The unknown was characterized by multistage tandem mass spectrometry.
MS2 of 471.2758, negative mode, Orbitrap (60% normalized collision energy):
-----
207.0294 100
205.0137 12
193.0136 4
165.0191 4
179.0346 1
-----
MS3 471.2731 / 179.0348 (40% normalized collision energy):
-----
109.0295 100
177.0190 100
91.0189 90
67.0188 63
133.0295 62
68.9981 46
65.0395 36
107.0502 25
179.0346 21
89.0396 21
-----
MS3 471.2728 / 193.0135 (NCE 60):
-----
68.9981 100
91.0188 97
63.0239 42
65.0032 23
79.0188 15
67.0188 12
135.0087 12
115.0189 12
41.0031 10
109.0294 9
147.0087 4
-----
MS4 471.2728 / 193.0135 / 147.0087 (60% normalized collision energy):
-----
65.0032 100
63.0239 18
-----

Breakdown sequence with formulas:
C28H39O6-, minus C19H32O2 gives C9H7O4-
C28H39O6-, minus C19H34O gives C9H5O5-, minus CH2O2 gives C8H3O3-
- Ion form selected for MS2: [M-H]-
- Write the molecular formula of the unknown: C28H40O6
- Canonical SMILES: CC(C)CC(c1c(O)c(C=O)c(O)c(C=O)c1O)C1(C)CCC2C1C1C(CCC2(C)O)C1(C)C
